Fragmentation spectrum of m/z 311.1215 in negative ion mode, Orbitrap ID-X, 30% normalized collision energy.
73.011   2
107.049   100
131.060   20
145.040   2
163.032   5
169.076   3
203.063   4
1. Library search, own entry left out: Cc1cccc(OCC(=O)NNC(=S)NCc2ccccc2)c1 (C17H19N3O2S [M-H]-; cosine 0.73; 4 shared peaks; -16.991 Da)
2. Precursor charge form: [M-H]-
3. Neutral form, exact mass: 312.1296
4. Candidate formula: C18H20N2OS
5. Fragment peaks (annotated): 203.063 C11H11N2S-; 163.032 C8H7N2S-; 131.060 C8H7N2-; 107.049 C7H7O-
6. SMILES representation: Cc1cccc(OCCCSCc2nc3ccccc3[nH]2)c1
